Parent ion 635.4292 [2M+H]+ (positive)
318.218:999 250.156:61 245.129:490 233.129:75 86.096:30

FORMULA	C18H27N3O2
PRECURSOR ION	C36H55N6O4+
SMILES	CC(C)N(C)C(=O)c1cc(NC(=O)NC2CCCC2)ccc1C
INSTRUMENT	Bruker timsTOF Pro 2
COLLISION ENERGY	40 eV
CCS	253.7
